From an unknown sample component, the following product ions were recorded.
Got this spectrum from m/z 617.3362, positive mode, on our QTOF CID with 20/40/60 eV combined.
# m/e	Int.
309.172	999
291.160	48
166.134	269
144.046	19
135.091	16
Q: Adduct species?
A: [2M+H]+
Q: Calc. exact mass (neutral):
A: 308.1637
Q: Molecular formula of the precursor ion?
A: C36H41N8O2+
Q: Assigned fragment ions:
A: 309.172 C18H21N4O+, 291.160 C18H19N4+, 166.134 C9H16N3+
Q: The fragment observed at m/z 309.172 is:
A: C18H21N4O+
Q: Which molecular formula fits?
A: C18H20N4O
Q: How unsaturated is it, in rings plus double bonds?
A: 11
Q: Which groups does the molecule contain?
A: amide; benzene ring; indole; imidazole
Q: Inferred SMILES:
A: CN(CC1CCn2ccnc2C1)C(=O)c1cc2ccccc2[nH]1
Q: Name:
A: N-({5H,6H,7H,8H-imidazo[1,2-a]pyridin-7-yl}methyl)-N-methyl-1H-indole-2-carboxamide
